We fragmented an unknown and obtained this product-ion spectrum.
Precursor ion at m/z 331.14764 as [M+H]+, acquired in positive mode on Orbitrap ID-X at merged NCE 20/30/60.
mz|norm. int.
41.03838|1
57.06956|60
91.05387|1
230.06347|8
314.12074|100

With [M+H]+ as the ion type, we get M = 331.14764 - 1.0073 = 330.1404.
Formula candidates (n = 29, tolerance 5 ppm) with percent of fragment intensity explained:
C18H22N2O2S +0.5 ppm, 100%
C10H18N8O5 +1.1 ppm, 100%
C13H23ClN6S +3.1 ppm, 100%
C15H20F2N2O4 +3.8 ppm, 100%
Coverage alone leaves C18H22N2O2S and C10H18N8O5 tied. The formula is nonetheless C18H22N2O2S (+0.5 ppm, RDBE 9).
Annotated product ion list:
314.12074 C18H20NO2S+, loss of ammonia (H3N)
230.06347 C13H12NOS+, loss of C5H11NO
57.06956 C4H9+, loss of C14H14N2O2S; butyl cation
Which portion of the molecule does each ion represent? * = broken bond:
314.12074 *C(=O)c1c(NC(=O)C(C)(C)C)sc(Cc2ccccc2)c1C
230.06347 *c1sc(Cc2ccccc2)c(C)c1C(N)=O
57.06956 *C(C)(C)C
Spectrum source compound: Cc1c(Cc2ccccc2)sc(NC(=O)C(C)(C)C)c1C(N)=O, C18H22N2O2S.
